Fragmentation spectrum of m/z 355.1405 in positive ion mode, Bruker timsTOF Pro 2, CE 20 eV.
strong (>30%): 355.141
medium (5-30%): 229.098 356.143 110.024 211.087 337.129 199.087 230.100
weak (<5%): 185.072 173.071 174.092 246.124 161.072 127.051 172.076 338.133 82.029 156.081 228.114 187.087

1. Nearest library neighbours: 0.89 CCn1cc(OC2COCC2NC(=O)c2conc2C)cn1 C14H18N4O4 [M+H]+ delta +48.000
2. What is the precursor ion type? [M+H]+
3. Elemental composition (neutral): C18H18N4O4
4. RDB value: 12
5. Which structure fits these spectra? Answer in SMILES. Cc1nocc1C(=O)NC1COCC1Oc1cnn(-c2ccccc2)c1
